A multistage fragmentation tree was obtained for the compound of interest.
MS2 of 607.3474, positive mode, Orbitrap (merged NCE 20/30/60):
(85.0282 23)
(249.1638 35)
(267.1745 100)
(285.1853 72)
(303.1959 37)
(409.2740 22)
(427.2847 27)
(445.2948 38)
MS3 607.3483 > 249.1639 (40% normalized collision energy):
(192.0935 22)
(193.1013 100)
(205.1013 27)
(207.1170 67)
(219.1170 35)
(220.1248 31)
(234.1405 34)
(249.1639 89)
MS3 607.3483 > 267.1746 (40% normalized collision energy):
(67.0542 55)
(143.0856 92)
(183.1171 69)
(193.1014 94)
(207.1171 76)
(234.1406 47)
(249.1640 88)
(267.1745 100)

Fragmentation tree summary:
C33H51O10+ -(C14H30O10)-> C19H21+
C33H51O10+ -(C14H28O9)-> C19H23O+
Which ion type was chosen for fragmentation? [M+H]+
Which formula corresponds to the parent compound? C33H50O10
Metabolite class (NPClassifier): Terpenoids; Steroids; Ergostane steroids
Identify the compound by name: (1beta,3beta,9xi,11alpha,14xi)-1,3,11-Trihydroxyfurosta-5,20(22),25-trien-27-yl beta-D-glucopyranoside
Structure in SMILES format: C=C(CCC1=C(C)C2C(CC3C4CC=C5CC(O)CC(O)C5(C)C4C(O)CC32C)O1)COC1OC(CO)C(O)C(O)C1O
Which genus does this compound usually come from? Helleborus
